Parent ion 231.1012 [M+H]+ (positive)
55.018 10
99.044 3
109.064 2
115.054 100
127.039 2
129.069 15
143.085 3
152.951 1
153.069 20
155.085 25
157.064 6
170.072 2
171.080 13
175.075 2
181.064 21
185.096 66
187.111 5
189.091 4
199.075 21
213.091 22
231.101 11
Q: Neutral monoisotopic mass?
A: 230.0943
Q: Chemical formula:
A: C14H14O3
Q: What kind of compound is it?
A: Phenylpropanoids and polyketides > Kavalactones
Q: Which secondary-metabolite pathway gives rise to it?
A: Shikimates and Phenylpropanoids / Styrylpyrones / Kavalactones and derivatives
Q: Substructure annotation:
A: lactone, methoxy, benzene ring
Q: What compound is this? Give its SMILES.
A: COC1=CC(=O)OC(C=Cc2ccccc2)C1
Q: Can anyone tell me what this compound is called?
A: Kawain
Q: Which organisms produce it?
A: Piper methysticum, Piper majusculum, Piper peltatum, among others
Q: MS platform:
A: Orbitrap ID-X
Q: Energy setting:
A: NCE 15
